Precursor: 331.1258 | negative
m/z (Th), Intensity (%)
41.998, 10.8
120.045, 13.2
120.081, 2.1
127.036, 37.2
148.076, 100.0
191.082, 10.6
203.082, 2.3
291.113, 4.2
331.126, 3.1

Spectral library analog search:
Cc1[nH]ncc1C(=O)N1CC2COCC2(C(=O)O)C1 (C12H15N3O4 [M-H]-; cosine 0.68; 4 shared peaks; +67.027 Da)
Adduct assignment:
[M-H]-
Possible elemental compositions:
C18H18F2N2O2 (-1.7 ppm), C19H22FO2P (-3.2 ppm), C10H26Cl2N6S (+4.2 ppm), C21H20N2S (-4.9 ppm); 33 CHNOPSFCl formulas within 5 ppm
Best-fit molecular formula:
C18H18F2N2O2
Double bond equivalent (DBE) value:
10
Candidate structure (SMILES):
O=C(NCCc1cccc(F)c1F)c1cc(=O)[nH]c2c1CCCC2
Which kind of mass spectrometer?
Orbitrap ID-X
Collision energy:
45% (normalized)
